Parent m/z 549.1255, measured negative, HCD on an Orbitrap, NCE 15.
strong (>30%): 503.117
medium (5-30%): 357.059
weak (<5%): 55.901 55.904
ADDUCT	[M+HCOO]-
CANDIDATE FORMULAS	C24H24O12 (+1.0 ppm), C24H23F2N2O6P (+2.2 ppm), C19H23F6N2O5P (+4.8 ppm); 261 CHNOPSFCl formulas within 5 ppm
FORMULA	C24H24O12
PRECURSOR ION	C25H25O14-
FRAGMENTS	503.117 C24H23O12-
CLASS	Flavonoid glycosides
SMILES	COc1cc(O)c2c(=O)c(OC3OC(C)C(O)C(O)C3O)c(-c3ccc(O)cc3)oc2c1OC(C)=O
